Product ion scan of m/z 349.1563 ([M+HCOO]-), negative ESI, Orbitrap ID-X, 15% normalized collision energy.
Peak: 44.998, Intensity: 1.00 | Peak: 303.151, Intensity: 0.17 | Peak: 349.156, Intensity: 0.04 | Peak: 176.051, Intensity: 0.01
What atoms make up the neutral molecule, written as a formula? C17H21FN2O2. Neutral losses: CH2O2 (formic acid from the adduct) to 303.151. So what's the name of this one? N-[2-(3-fluorophenyl)cyclopropyl]-2-(hydroxymethyl)-7-azabicyclo[2.2.1]heptane-7-carboxamide. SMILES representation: c1ccc(F)cc1C1CC1NC(=O)N1C2CCC1C(CO)C2.
